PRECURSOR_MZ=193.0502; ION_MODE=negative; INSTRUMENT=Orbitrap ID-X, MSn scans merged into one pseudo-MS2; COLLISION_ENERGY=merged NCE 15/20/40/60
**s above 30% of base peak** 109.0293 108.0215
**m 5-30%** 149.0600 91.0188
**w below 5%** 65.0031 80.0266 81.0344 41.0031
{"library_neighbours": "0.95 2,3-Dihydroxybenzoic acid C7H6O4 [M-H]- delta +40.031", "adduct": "[M-H]-", "neutral_mass": "194.0579", "formula": "C10H10O4", "fragments": "149.0600 C9H9O2-, 109.0293 C6H5O2-, 108.0215 C6H4O2-, 91.0188 C6H3O-", "smiles": "O=C(O)CC1COc2ccccc2O1"}
